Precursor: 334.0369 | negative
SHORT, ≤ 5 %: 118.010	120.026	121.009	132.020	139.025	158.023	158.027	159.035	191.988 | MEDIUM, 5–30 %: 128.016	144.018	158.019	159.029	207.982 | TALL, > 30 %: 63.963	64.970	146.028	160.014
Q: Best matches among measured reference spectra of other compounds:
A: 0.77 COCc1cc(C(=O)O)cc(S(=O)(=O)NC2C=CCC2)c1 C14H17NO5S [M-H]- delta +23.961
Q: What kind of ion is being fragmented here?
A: [M-H]-
Q: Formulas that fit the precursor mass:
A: C13H12F3NO4S (+0.8 ppm), C13H11Cl2N7 (-3.3 ppm), C7H13F3N5O3PS (+3.9 ppm), C13H9F4NO5 (+7.4 ppm); 90 CHNOPSFCl formulas within 10 ppm
Q: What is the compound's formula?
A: C13H12F3NO4S
Q: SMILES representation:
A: O=C(O)c1cc(C(F)(F)F)cc(S(=O)(=O)NC2C=CCC2)c1
Q: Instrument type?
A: Bruker timsTOF Pro 2
Q: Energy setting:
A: 60 eV
Q: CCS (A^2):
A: 171.2
